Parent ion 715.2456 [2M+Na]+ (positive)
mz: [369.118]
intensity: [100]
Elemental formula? C14H20F2N4O2S. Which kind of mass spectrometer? Bruker timsTOF Pro 2. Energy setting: 40 eV. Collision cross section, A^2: 249.0.
